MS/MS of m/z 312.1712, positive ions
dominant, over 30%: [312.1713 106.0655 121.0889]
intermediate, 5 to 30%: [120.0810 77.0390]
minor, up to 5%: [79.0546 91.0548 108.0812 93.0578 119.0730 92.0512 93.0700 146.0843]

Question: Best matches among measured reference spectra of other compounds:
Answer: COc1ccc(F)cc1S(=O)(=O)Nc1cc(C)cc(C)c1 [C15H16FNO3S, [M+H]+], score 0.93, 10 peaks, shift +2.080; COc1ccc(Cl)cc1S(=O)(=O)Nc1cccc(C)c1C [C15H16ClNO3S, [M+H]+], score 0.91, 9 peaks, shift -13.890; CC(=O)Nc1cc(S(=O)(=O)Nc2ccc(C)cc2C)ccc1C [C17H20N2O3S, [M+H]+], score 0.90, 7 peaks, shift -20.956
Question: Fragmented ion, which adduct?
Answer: [M+H]+
Question: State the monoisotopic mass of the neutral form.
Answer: 311.1634
Question: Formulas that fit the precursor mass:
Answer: C18H21N3O2 (+1.8 ppm), C10H25N5O4S (+3.9 ppm), C13H21F4N3O (+5.9 ppm), C13H27FNO4P (-7.2 ppm), C16H20F3N3 (+9.6 ppm); 26 CHNOPSFCl formulas within 10 ppm
Question: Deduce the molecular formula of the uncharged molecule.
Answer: C18H21N3O2
Question: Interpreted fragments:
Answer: 121.0889 C8H11N+; 120.0810 C8H10N+; 106.0655 C7H8N+
Question: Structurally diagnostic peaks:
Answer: 77.0390 = phenyl
Question: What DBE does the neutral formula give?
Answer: 10
Question: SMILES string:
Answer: CCc1ccc(CNc2cccc(N3CCOC3=O)c2C)cn1
Question: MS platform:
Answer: Bruker timsTOF Pro 2
Question: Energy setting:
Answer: 20/40/60 eV combined
Question: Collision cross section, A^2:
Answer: 166.4
